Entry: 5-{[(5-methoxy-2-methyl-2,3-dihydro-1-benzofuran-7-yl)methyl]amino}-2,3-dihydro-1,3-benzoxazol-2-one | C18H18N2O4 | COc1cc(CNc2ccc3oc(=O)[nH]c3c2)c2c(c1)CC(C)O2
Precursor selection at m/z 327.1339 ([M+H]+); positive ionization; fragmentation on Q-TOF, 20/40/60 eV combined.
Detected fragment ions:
91.054 19
119.050 10
119.084 11
134.074 16
135.057 13
149.097 34
163.051 33
177.093 100
Collision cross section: 179.9
